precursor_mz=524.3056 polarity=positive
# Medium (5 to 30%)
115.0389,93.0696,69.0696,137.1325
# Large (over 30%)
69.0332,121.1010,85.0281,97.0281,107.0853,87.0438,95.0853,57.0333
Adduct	[M+NH4]+
Formula	C24H42O11
Groups	alcohol, glycoside
Smiles	CC(O)C=CC1C(C)CC(OC2OC(COC3OCC(O)(CO)C3O)C(O)C(O)C2O)CC1(C)C
Instrument	Orbitrap ID-X
Collision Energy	NCE 60
